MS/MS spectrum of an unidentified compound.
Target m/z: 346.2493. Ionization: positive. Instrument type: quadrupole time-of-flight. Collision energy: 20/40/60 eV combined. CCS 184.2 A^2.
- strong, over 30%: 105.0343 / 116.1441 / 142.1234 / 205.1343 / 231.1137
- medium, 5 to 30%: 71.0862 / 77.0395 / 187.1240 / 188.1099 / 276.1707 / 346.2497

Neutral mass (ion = [M+H]+): 346.2493 - 1.0073 = 345.2420 Da.
13 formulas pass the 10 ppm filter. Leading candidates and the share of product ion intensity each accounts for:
C13H31N9S -0.8 ppm, 47%
C20H31N3O2 +1.1 ppm, 94%
C15H32ClN7 +3.6 ppm, 74%
C13H28FN9O +5.6 ppm, 51%
C16H27N9 +8.9 ppm, 43%
Since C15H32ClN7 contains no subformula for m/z 142.1234, and C20H31N3O2 yields C8H16NO+, the latter is preferred.
Best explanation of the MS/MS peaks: C20H31N3O2 (+1.1 ppm, RDBE 7).
Given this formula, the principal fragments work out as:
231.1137 C13H15N2O2+, loss of C7H17N
205.1343 C12H17N2O+, loss of C8H15NO
142.1234 C8H16NO+, loss of C12H16N2O
116.1441 C7H18N+, loss of C13H14N2O2
105.0343 C7H5O+, loss of C13H27N3O; benzoyl
77.0395 C6H5+, loss of C14H27N3O2; phenyl
71.0862 C5H11+, loss of C15H21N3O2
Portions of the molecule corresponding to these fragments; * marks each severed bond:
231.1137 *C(=O)NC1CCN(C(=O)c2ccccc2)CC1
205.1343 *NC1CCN(C(=O)c2ccccc2)CC1
142.1234 *C(=O)N(CC)C(C)C(C)C
116.1441 *N(CC)C(C)C(C)C
Spectrum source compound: CCN(C(=O)NC1CCN(C(=O)c2ccccc2)CC1)C(C)C(C)C, C20H31N3O2.
